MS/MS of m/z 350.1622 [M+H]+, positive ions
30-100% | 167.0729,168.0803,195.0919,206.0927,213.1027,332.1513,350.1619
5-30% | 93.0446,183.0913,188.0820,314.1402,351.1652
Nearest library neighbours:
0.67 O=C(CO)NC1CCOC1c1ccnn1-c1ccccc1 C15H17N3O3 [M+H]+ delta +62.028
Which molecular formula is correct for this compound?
C19H19N5O2
Which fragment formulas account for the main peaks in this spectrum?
332.1513 C19H18N5O+, 213.1027 C13H13N2O+, 206.0927 C10H12N3O2+, 195.0919 C13H11N2+, 168.0803 C12H10N+
Identify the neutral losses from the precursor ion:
H2O (water) to 332.1513
Tentative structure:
Cc1cc(C(=O)NC2CCOC2c2ccnn2-c2ccccc2)ncn1
Which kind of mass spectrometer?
Bruker timsTOF Pro 2
Energy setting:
stepped 20/40/60 eV
Collision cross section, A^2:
182.8
